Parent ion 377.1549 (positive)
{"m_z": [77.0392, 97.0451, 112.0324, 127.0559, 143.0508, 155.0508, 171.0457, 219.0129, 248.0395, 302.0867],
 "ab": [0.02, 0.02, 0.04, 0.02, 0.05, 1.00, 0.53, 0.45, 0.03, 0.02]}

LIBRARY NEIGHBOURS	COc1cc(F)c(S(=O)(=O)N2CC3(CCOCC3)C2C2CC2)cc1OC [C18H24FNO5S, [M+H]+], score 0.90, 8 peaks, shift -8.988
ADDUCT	[M+H]+
NEUTRAL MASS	376.1468
CANDIDATE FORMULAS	C11H29ClN6O2S2 (-1.5 ppm), C16H25FN2O5S (+2.1 ppm), C20H25O5P (+9.7 ppm); 111 CHNOPSFCl formulas within 10 ppm
FORMULA	C16H25FN2O5S
SMILES	COc1cc(F)c(S(=O)(=O)N2CCC(N(C)CCO)CC2)cc1OC
INSTRUMENT	Bruker timsTOF Pro 2
COLLISION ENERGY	40 eV
CCS	183.6
